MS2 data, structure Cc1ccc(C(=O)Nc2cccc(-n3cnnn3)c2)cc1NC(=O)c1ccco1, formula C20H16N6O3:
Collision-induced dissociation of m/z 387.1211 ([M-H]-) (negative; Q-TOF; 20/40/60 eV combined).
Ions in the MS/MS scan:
+++ [> 30 %]	291.089 158.036 387.121 [C20H15N6O3-] 359.116
++ [5–30 %]	132.057 132.046 [C8H6NO-] 115.029
+ [≤ 5 %]	130.030 [C8H4NO-] 67.019 [C4H3O-]
